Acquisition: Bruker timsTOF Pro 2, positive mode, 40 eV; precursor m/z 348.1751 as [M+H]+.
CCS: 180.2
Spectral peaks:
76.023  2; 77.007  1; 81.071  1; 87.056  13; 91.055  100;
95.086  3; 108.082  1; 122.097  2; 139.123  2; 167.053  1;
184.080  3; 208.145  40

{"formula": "C18H25N3O2S", "smiles": "N#CC1CCC(CNC(=O)NCCS(=O)Cc2ccccc2)CC1"}
